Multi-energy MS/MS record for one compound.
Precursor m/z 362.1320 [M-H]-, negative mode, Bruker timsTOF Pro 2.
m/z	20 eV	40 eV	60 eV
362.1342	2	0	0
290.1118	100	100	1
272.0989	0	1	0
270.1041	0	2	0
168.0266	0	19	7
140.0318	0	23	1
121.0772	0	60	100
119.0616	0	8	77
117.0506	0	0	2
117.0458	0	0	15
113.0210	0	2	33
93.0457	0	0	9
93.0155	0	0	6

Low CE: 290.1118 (C15H14F2N3O-) most intense. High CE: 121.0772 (C7H9N2-) most intense.
1. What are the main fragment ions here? 290.1118 C15H14F2N3O-; 168.0266 C8H4F2NO-; 140.0318 C7H4F2N-; 121.0772 C7H9N2-; 119.0616 C7H7N2-; 117.0458 C7H5N2-; 113.0210 C6H3F2-
2. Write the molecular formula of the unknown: C18H19F2N3O3
3. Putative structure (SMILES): O=C(O)CCN(Cc1ccc(F)c(F)c1)C(=O)c1n[nH]c2c1CCCC2
4. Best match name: 3-{N-[(3,4-difluorophenyl)methyl]-1-(4,5,6,7-tetrahydro-1H-indazol-3-yl)formamido}propanoic acid
